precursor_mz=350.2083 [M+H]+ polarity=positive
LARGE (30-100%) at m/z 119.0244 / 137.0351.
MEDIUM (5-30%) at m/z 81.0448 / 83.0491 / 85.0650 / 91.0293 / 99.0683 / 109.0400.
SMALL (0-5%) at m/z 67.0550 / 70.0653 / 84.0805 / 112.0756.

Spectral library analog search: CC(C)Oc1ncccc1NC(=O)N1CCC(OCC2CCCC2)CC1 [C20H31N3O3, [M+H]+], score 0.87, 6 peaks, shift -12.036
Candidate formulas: C18H27N3O4 (+2.5 ppm), C16H24FN7O (-4.6 ppm), C11H24FN9O3 (+6.9 ppm); 29 CHNOPSFCl formulas within 10 ppm
Which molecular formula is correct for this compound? C18H27N3O4
Assign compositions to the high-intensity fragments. 137.0351 C6H5N2O2+, 119.0244 C6H3N2O+, 109.0400 C5H5N2O+, 99.0683 C5H9NO+, 91.0293 C5H3N2+, 85.0650 C5H9O+, 83.0491 C5H7O+, 81.0448 C4H5N2+
From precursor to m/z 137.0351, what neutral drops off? C12H23NO2
Enter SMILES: C1CCC(CN(CC2CCCO2)C(=O)Nc2cccnc2OCC)O1
Putative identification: 1-(2-ethoxypyridin-3-yl)-3,3-bis[(oxolan-2-yl)methyl]urea
MS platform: Bruker timsTOF Pro 2
CE: 60 eV
CCS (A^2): 186.0
